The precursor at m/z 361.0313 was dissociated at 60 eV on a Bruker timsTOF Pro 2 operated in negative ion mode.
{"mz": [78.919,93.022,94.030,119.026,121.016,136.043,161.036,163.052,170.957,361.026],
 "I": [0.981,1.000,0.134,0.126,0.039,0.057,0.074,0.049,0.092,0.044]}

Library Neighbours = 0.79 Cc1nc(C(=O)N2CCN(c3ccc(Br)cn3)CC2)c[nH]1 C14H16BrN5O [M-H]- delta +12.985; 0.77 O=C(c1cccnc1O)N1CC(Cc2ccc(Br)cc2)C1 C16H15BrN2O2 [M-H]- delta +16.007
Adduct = [M-H]-
Neutral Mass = 362.0378
Formula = C15H15BrN4O2
Fragments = 170.957 C5H4BrN2-; 161.036 C8H5N2O2-; 119.026 C6H3N2O-; 94.030 C5H4NO-; 78.919 Br-
Diagnostic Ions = 78.919 = bromide
Smiles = O=C(c1ccc(O)nc1)N1CCN(c2ccc(Br)cn2)CC1
